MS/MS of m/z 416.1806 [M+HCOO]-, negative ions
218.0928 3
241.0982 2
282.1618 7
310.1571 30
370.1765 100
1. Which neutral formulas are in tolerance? C18H24F3N3O2 (+0.9 ppm), C8H22F5N9O2 (+2.0 ppm), C21H23F2N3O (+4.0 ppm); 58 CHNOPSFCl formulas within 10 ppm
2. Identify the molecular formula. C18H24F3N3O2
3. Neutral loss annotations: CH2O2 (formic acid from the adduct) to 370.1765
4. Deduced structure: O=C(NCc1ccnc(N2CCOCC2)c1)C1CCCC(C(F)(F)F)C1
5. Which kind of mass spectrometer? Bruker timsTOF Pro 2
6. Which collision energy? 40 eV
7. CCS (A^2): 196.9
